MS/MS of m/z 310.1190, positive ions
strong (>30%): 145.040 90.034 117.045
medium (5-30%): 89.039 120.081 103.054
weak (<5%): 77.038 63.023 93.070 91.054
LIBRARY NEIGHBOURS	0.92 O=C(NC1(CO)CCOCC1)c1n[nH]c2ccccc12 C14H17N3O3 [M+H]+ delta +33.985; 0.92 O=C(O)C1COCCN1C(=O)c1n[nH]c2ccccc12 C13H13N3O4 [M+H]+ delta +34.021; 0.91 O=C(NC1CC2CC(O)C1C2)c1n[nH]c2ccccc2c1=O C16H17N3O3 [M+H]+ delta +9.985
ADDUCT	[M+H]+
FORMULA	C17H15N3O3
GROUPS	carboxylic acid, amide, benzene ring, pyrazole
SMILES	O=C(NC(Cc1ccccc1)C(=O)O)c1n[nH]c2ccccc12
NAME	2-[(1H-indazol-3-yl)formamido]-3-phenylpropanoic acid
INSTRUMENT	Bruker timsTOF Pro 2
COLLISION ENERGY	60 eV
CCS	167.9
